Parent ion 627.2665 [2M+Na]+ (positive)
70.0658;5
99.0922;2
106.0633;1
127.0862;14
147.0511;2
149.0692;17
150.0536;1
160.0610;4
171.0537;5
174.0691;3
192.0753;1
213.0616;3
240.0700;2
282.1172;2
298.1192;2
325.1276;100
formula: C15H18N4O3
fragments: 325.1276 C15H18N4NaO3+, 171.0537 C8H8N2NaO+, 149.0692 C6H10N2NaO+, 127.0862 C6H11N2O+, 70.0658 C4H8N+
diagnostic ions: 70.0658 = pyrrolinium (proline/pyrrolidine immonium)
smiles: C(N)(=O)C1CCCN1Cc1nc(-c2cccc(OC)c2)no1
instrument: Bruker timsTOF Pro 2
collision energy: 60 eV
ccs: 224.1
